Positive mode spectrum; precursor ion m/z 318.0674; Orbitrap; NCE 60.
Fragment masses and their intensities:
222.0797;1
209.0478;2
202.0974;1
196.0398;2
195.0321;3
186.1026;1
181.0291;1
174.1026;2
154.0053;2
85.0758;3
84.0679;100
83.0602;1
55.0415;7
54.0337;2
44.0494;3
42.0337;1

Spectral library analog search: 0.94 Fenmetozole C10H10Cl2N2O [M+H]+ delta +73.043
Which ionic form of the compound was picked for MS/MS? [M+H]+
Write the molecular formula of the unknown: C12H16ClN3O3S
Exercise: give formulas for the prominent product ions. 195.0321 C9H8ClN2O+; 84.0679 C4H8N2+; 55.0415 C3H5N+
Can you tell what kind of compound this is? Benzene and substituted derivatives / Sulfanilides
Functional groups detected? aniline nitrogen, sulfonamide, benzene ring, aryl chloride
Name: Dabuzalgron
Write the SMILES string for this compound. Cc1c(OCC2=NCCN2)ccc(Cl)c1NS(C)(=O)=O
